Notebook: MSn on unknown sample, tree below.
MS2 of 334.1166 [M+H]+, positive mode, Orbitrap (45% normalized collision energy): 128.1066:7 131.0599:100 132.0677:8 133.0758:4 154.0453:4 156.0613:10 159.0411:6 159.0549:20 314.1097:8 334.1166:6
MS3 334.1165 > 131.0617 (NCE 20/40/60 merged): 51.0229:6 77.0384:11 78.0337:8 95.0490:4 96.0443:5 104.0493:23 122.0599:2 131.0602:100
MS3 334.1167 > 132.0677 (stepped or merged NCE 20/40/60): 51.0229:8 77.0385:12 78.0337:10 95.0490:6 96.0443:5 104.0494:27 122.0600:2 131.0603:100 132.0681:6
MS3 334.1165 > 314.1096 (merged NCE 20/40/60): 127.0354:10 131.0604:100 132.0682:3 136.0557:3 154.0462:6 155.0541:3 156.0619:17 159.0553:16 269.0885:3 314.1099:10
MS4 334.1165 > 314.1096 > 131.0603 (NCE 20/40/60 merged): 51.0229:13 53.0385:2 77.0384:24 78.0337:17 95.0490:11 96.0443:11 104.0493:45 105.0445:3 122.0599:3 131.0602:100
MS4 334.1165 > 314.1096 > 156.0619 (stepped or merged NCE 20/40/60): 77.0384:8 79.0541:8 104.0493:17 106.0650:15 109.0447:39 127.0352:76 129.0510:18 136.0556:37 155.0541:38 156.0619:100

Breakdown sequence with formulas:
C17H15F3N3O+ -(C9H7F3NO)-> C8H8N2+
C17H15F3N3O+ -(FH)-> C17H14F2N3O+ -(C9H7F2NO)-> C8H7N2+
C17H15F3N3O+ -(FH)-> C17H14F2N3O+ -(C9H6N2O)-> C8H8F2N+
{"formula": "C17H14F3N3O", "smiles": "O=C(Cc1c[nH]c2ncccc12)NCc1ccc(C(F)(F)F)cc1", "name": "2-{1H-PYRROLO[2,3-B]PYRIDIN-3-YL}-N-{[4-(TRIFLUOROMETHYL)PHENYL]METHYL}ACETAMIDE"}
